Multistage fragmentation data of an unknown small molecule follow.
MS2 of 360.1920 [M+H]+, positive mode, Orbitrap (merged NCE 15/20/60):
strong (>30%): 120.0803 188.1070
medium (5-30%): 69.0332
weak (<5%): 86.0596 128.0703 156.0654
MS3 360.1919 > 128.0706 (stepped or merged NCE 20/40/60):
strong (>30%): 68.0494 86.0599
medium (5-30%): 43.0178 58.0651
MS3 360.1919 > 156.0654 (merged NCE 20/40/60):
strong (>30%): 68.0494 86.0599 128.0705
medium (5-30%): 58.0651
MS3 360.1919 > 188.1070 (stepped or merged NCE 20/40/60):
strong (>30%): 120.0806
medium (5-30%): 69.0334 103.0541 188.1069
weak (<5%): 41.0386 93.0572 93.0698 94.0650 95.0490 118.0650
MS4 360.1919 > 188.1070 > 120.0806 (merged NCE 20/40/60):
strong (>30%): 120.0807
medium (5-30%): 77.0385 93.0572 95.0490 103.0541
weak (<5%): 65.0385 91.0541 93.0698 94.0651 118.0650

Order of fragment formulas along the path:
C19H26N3O4+ -(C13H16N2O2)-> C6H10NO2+
C19H26N3O4+ -(C12H16N2O)-> C7H10NO3+
C19H26N3O4+ -(C7H12N2O3)-> C12H14NO+ -(C4H4O)-> C8H10N+
{"formula": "C19H25N3O4", "smiles": "CC(=O)N1CC(O)CC1C(=O)NC(C)c1ccc(NC(=O)C2CC2)cc1"}
